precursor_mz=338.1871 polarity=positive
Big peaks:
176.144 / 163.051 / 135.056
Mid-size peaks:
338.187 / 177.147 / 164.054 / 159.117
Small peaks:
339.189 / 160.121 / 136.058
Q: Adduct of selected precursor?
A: [M+H]+
Q: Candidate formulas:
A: C13H23N9S (+0.3 ppm), C15H26F3N3S (-0.4 ppm), C20H23N3O2 (+2.4 ppm), C10H27N9S2 (-9.7 ppm); 30 CHNOPSFCl formulas within 10 ppm
Q: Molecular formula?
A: C20H23N3O2
Q: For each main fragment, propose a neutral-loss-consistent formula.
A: 176.144 C12H18N+, 163.051 C8H7N2O2+, 135.056 C7H7N2O+
Q: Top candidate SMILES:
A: Cc1cc(C2CCCN2C(=O)CNC(=O)c2ccccn2)ccc1C
Q: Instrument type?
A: Bruker timsTOF Pro 2
Q: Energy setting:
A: 20 eV
Q: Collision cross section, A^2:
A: 180.5
